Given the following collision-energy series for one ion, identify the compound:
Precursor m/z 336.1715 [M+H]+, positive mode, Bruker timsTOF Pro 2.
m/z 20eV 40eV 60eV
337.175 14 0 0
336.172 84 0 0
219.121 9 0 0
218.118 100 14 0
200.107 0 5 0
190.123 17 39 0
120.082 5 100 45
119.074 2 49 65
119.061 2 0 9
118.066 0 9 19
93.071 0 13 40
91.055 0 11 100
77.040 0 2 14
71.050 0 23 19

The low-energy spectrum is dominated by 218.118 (C13H16NO2+), the high-energy spectrum by 91.055 (C7H7+).
Annotated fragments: 218.118 C13H16NO2+, 190.123 C12H16NO+, 120.082 C8H10N+, 119.074 C8H9N+, 118.066 C8H8N+, 93.071 C7H9+, 91.055 C7H7+, 77.040 C6H5+. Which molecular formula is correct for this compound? C20H21N3O2. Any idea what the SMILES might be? O=C(NCc1ccc(Cn2cnc3ccccc32)cc1)C1CCCO1.
